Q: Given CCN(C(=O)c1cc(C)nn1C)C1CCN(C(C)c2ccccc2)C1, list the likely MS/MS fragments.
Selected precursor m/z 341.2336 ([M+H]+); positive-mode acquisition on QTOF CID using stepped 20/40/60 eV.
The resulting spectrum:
70.065; 25
77.039; 138
79.054; 127
97.076; 21
103.055; 111
105.070; 1000
123.056; 723
168.114; 35
192.114; 43
209.141; 45
237.172; 745
341.235; 712
